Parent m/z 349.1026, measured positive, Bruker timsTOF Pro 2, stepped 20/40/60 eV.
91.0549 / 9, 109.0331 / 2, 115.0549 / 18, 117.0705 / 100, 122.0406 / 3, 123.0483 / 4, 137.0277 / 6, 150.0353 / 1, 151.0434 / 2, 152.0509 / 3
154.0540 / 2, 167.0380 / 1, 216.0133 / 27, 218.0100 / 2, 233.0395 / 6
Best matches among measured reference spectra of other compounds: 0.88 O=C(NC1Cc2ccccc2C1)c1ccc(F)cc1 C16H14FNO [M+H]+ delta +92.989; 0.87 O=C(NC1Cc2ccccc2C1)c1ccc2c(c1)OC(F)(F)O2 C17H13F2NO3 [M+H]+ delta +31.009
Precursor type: [M+H]+
Q: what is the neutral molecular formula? C17H17FN2O3S
Groups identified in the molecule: amide; aniline nitrogen; sulfonamide; benzene ring; aryl fluoride
Enter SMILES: CS(=O)(=O)Nc1ccc(F)cc1C(=O)NC1CCc2ccccc21
